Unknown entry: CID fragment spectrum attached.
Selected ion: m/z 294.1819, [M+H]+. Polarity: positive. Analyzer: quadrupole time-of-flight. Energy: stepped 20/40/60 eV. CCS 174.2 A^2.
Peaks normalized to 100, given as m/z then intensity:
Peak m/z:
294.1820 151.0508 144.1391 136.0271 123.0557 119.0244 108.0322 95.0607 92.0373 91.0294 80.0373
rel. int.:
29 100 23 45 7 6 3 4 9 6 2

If [M+H]+ is correct, the neutral compound is 294.1819 - 1.0073 = 293.1746 Da.
For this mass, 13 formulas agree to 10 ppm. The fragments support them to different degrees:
C8H23N9OS 0.0 ppm, 14%
C12H24FN3O4 -1.6 ppm, 11%
C15H23N3O3 +2.3 ppm, 100%
C9H24N7O2P +5.8 ppm, 20%
C8H20FN9O2 +7.6 ppm, 42%
Assigned: C15H23N3O3; ppm error +2.3; rings + double bonds 6.
MS2 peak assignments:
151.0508 C7H7N2O2+, loss of C8H17NO
144.1391 C8H18NO+, loss of C7H6N2O2
136.0271 C6H4N2O2+, loss of C9H20NO
123.0557 C6H7N2O+, loss of C9H17NO2
119.0244 C6H3N2O+, loss of C9H21NO2
92.0373 C5H4N2+, loss of C10H20NO3
91.0294 C5H3N2+, loss of C10H21NO3
Interpreted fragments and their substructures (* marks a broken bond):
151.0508 *C(=O)Nc1cccnc1OC
144.1391 *N1CCCOC(C(C)C)C1
136.0271 *Oc1ncccc1NC(*)=O
123.0557 *Nc1cccnc1OC
Annotated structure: N-(2-methoxypyridin-3-yl)-2-(propan-2-yl)-1,4-oxazepane-4-carboxamide (C15H23N3O3), COc1ncccc1NC(=O)N1CCCOC(C(C)C)C1
